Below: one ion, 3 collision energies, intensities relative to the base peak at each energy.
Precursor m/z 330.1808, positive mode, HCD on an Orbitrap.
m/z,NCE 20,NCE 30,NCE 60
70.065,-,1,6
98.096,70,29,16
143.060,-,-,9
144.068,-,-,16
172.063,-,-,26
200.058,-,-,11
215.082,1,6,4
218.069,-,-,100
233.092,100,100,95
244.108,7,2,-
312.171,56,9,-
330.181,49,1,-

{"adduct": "[M+H]+", "fragments": "312.171 C18H22N3O2+, 200.058 C11H8N2O2+, 172.063 C10H8N2O+, 144.068 C9H8N2+, 98.096 C6H12N+", "formula": "C18H23N3O3", "smiles": "C(O)C1(C)CCCN1C(=O)c1cn(-c2cc(C)ccc2OC)cn1"}
